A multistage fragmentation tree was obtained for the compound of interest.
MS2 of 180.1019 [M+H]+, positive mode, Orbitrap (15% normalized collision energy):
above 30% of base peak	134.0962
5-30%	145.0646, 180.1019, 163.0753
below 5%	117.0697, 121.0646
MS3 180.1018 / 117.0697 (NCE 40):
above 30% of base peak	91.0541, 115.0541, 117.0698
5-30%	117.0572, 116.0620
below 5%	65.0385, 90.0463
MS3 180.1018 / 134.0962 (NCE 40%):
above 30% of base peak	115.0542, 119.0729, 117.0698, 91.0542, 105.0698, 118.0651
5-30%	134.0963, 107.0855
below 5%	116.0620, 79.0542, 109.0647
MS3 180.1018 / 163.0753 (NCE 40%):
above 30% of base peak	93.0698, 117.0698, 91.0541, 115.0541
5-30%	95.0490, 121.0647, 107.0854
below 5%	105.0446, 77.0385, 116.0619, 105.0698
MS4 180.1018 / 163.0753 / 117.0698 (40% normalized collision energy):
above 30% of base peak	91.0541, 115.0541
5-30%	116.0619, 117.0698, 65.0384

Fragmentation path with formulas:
C10H14NO2+, minus CH5NO2 gives C9H9+
C10H14NO2+, minus CH2O2 gives C9H12N+
C10H14NO2+, minus H3N gives C10H11O2+, minus CH2O2 gives C9H9+
Question: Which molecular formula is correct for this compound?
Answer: C10H13NO2
Question: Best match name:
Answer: 2-Amino-3-(o-tolyl)propanoic acid
Question: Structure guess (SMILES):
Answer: Cc1ccccc1CC(N)C(=O)O
